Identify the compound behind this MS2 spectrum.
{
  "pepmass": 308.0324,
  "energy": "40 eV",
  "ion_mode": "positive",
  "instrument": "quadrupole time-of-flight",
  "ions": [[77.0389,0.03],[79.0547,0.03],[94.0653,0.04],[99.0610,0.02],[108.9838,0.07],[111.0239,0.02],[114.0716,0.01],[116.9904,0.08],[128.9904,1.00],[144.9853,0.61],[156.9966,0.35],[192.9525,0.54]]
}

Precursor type [M+H]+; M(neutral) = 308.0324 - 1.0073 = 307.0251 Da.
Elemental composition C12H12ClF2NO2S (+1.9 ppm, RDBE 6), picked from 73 formulas within 10 ppm.
Here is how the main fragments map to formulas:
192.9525 C6H3ClFO2S+, loss of C6H10FN
128.9904 C6H3ClF+, loss of C6H10FNO2S
108.9838 C6H2Cl+, loss of C6H11F2NO2S
94.0653 C6H8N+, loss of C6H5ClF2O2S
Rough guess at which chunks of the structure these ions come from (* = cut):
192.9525 *S(=O)(=O)c1ccc(F)cc1Cl
128.9904 *c1ccc(F)cc1Cl
108.9838 *c1ccc(*)c(Cl)c1
94.0653 *CC1C2CN(*)CC12
It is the C12H12ClF2NO2S compound drawn as O=S(=O)(c1ccc(F)cc1Cl)N1CC2C(CF)C2C1.
